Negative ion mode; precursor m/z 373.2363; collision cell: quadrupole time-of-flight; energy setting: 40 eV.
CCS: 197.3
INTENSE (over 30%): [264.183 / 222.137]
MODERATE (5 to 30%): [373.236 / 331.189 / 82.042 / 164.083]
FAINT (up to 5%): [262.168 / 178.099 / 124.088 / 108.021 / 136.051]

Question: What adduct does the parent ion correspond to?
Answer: [M-H]-
Question: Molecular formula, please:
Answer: C19H30N6O2
Question: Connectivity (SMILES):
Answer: Cc1noc(C)c1CN1CCN(C(C)C(=O)Nc2ccnn2C(C)C)CC1
